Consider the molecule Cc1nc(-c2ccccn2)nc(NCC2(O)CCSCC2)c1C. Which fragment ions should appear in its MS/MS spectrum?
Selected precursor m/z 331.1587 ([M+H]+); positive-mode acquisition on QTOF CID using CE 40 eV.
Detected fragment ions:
+++ [> 30 %]:
113.043 [C6H9S+] 201.114 [C11H13N4+] 267.161 [C16H19N4+] 313.149 [C17H21N4S+]
++ [5–30 %]:
79.055 [C6H7+] 184.088 [C11H10N3+] 213.114 [C12H13N4+] 214.122 250.134 [C16H16N3+] 285.118 [C15H17N4S+]
